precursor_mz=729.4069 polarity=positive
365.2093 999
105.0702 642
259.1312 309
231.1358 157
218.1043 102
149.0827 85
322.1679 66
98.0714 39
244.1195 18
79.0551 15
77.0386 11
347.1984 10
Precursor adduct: [2M+H]+
Q: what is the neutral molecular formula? C20H24N6O
Peak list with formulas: 365.2093 C20H25N6O+, 322.1679 C18H20N5O+, 259.1312 C12H15N6O+, 231.1358 C11H15N6+, 218.1043 C10H12N5O+, 149.0827 C7H9N4+, 105.0702 C8H9+
Identify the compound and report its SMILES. Cc1cccc(CN2CCN(C(=O)c3nc4nc(C)cc(C)n4n3)CC2)c1
MS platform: Bruker timsTOF Pro 2
Collision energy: 60 eV
CCS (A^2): 277.0
